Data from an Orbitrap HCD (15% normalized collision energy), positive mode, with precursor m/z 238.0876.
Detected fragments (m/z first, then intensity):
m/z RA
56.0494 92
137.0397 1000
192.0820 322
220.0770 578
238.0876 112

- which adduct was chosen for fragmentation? [M+H]+
- What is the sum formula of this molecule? C12H12FNO3
- Annotation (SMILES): c1(F)ccc(C)cc1C(=O)NC1(C(=O)O)CC1
